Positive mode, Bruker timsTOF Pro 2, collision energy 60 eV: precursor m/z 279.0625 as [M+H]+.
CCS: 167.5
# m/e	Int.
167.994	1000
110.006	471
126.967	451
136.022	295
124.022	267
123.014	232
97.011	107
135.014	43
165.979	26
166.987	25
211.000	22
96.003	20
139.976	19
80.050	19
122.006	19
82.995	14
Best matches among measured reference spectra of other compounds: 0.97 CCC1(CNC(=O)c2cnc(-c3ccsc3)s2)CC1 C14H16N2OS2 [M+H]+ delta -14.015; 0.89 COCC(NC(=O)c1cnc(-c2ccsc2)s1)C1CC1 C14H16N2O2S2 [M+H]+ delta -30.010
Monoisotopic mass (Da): 278.0548
Formulas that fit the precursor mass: C6H11F4N4O2P (-1.3 ppm), C13H14N2OS2 (+1.7 ppm), C12H16ClFO2S (+3.1 ppm), C15H15ClOS (+7.2 ppm); 56 CHNOPSFCl formulas within 10 ppm
Give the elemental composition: C13H14N2OS2
Fragmentation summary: 167.994 C7H6NS2+
Anyone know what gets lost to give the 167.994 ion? C6H9NO
Rings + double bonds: 8
Resolved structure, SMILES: CC(NC(=O)c1cnc(-c2ccsc2)s1)C1CC1
